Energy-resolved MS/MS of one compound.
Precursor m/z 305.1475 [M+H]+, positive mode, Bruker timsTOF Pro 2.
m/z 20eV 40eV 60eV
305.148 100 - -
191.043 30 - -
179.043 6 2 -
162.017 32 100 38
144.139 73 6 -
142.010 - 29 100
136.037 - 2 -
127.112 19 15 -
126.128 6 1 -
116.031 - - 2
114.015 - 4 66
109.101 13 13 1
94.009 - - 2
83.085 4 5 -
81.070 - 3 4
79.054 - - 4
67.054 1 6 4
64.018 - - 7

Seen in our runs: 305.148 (C14H20F3N2O2+) tops the low-energy scan, 142.010 (C6H2F2NO+) tops the high-energy scan.
FORMULA: C14H19F3N2O2
SMILES: CCC1(CNC(=O)c2ccc(C(F)(F)F)[nH]2)CCOCC1
